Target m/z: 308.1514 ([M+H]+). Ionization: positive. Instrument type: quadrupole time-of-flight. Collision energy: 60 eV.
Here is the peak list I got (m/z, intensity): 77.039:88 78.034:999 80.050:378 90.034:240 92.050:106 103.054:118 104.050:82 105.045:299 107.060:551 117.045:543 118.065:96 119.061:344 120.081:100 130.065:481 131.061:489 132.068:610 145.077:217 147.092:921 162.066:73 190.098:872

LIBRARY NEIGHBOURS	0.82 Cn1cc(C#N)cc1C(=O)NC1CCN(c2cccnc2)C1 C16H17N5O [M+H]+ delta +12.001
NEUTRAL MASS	307.1433
CANDIDATE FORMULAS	C14H26FNOS2 (+0.5 ppm), C17H17N5O (+2.6 ppm), C16H21NO5 (+7.0 ppm), C13H23ClFN3O2 (-7.0 ppm), C8H20F3N5O4 (-8.5 ppm); 24 CHNOPSFCl formulas within 10 ppm
FORMULA	C17H17N5O
PRECURSOR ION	C17H18N5O+
FRAGMENTS	190.098 C10H12N3O+, 147.092 C9H11N2+, 132.068 C8H8N2+, 131.061 C8H7N2+, 130.065 C9H8N+, 117.045 C7H5N2+, 107.060 C6H7N2+, 78.034 C5H4N+
RDBE	12
GROUPS	amide; nitrile; pyridine; pyrrolidine
SMILES	Cc1nc(C(=O)NC2CCN(c3cccnc3)C2)ccc1C#N
